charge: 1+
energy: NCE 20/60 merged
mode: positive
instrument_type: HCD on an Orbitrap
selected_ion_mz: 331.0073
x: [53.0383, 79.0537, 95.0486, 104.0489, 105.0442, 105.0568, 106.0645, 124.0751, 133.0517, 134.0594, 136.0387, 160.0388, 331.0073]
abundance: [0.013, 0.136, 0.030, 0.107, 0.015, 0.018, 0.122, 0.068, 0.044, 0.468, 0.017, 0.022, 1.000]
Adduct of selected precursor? [M+H]+. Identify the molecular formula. C15H11BrN2O2. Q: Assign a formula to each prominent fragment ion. 134.0594 C8H8NO+, 133.0517 C8H7NO+, 106.0645 C7H8N+, 104.0489 C7H6N+, 79.0537 C6H7+. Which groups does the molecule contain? amide; benzene ring; pyridine; furan; aryl bromide. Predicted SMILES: Cc1ccc2oc(C(=O)Nc3cccc(Br)c3)cc2n1.
